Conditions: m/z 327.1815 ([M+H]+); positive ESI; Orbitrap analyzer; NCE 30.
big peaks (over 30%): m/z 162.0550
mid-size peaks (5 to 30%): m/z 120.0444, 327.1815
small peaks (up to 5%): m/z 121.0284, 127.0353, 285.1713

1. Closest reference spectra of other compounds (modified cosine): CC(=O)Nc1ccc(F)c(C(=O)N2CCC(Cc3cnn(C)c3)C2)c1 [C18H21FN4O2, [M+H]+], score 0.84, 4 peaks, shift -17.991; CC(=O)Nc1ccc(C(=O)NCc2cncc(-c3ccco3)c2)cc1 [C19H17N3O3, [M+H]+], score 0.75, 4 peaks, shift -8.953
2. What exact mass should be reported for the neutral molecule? 326.1743
3. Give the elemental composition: C18H22N4O2
4. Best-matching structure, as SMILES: CC(=O)Nc1ccc(C(=O)N2CCCC(c3cnn(C)c3)C2)cc1
